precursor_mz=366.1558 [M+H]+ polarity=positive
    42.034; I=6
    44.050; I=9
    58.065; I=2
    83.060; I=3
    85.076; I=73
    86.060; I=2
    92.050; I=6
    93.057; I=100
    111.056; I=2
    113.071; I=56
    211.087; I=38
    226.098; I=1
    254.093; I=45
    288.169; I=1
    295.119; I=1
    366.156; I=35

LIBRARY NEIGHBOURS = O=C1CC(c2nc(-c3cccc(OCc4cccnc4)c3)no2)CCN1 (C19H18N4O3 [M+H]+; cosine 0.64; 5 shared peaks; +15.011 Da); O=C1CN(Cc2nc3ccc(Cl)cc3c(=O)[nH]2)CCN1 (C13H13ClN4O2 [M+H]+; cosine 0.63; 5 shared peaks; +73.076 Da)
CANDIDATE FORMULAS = C19H19N5O3 (-0.7 ppm), C11H23N7O5S (+1.1 ppm), C15H28Cl2F3NO (-4.1 ppm); 33 CHNOPSFCl formulas within 5 ppm
FORMULA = C19H19N5O3
FRAGMENTS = 113.071 C5H9N2O+; 93.057 C6H7N+; 85.076 C4H9N2+
GROUPS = lactam; secondary amine; benzene ring; pyridine; piperazine
SMILES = CN1CC(c2nc(-c3cccc(OCc4cccnc4)c3)no2)NCC1=O
INSTRUMENT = Orbitrap ID-X
COLLISION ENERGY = merged NCE 20/30/60
